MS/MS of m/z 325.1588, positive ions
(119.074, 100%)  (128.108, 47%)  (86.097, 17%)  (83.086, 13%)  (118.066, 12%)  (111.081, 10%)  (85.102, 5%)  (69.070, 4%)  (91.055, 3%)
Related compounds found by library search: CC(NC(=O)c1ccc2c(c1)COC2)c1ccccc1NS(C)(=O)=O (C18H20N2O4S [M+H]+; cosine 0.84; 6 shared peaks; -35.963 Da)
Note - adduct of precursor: [M+H]+
Possible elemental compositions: C16H24N2O3S (+2.3 ppm), C15H26ClFO4 (+3.6 ppm), C17H25O4P (+7.6 ppm), C14H23F3N2OS (+9.9 ppm); 39 CHNOPSFCl formulas within 10 ppm
Anyone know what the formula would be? C16H24N2O3S
Major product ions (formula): 128.108 C7H14NO+; 119.074 C8H9N+; 86.097 C5H12N+
Sum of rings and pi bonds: 6
Key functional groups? amide; aniline nitrogen; sulfonamide; benzene ring
Identify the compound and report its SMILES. CC(NC(=O)CC(C)C1CC1)c1ccccc1NS(C)(=O)=O
Which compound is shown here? 3-cyclopropyl-N-[1-(2-methanesulfonamidophenyl)ethyl]butanamide
Instrument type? Bruker timsTOF Pro 2
Collision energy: 40 eV
CCS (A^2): 172.4
